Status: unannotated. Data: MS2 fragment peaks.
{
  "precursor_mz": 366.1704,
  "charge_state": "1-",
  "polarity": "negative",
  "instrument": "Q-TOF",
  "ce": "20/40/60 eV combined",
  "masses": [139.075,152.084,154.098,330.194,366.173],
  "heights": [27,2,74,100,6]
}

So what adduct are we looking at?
[M+Cl]-
Monoisotopic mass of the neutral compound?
331.2008
Assign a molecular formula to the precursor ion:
C17H25ClN5O2-
MS2 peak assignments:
330.194 C17H24N5O2-, 154.098 C7H12N3O-
Formula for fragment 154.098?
C7H12N3O-
So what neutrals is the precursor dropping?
ClH (hydrogen chloride) to 330.194
What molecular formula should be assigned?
C17H25N5O2
How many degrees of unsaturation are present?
8
Which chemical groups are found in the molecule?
methoxy, urea, pyridine, pyrazole
What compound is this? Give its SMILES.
C(=O)(NCC(C)(C)c1ccncc1)Nc1cc(CCOC)nn1C
Best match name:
3-[3-(2-methoxyethyl)-1-methyl-1H-pyrazol-5-yl]-1-[2-methyl-2-(pyridin-4-yl)propyl]urea
